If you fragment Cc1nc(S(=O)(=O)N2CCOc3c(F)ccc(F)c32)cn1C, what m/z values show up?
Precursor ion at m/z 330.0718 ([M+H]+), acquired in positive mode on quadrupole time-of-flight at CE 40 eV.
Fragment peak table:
> 30 %: [156.026 [C7H4F2NO+], 171.050]
5–30 %: [95.061 [C5H7N2+], 159.023, 170.042 [C8H6F2NO+]]
≤ 5 %: [96.069 [C5H8N2+], 101.018, 142.047 [C7H6F2N+], 143.030 [C7H5F2O+]]
CCS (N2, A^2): 169.8
